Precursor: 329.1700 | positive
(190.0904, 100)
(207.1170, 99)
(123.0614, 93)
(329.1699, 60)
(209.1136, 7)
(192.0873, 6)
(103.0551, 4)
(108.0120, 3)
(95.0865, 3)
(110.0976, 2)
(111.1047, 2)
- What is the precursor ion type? [M+H]+
- Which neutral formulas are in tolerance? C13H26F2N2O3S (-1.5 ppm), C16H25FN2O2S (+2.0 ppm), C16H20N6O2 (-6.2 ppm), C16H22F2N2O3 (+8.8 ppm), C11H23F3N6S (-9.1 ppm); 41 CHNOPSFCl formulas within 10 ppm
- Assigned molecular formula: C16H25FN2O2S
- Identify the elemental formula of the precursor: C16H26FN2O2S+
- Which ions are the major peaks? 190.0904 C8H16NO2S+, 123.0614 C8H8F+, 108.0120 C2H6NO2S+
- Any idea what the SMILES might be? CCC1CN(S(C)(=O)=O)CCC1NC(C)c1cccc(F)c1
- Assigned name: 3-ethyl-N-[1-(3-fluorophenyl)ethyl]-1-methanesulfonylpiperidin-4-amine
- Instrument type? Bruker timsTOF Pro 2
- Energy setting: 20 eV
- CCS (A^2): 171.0
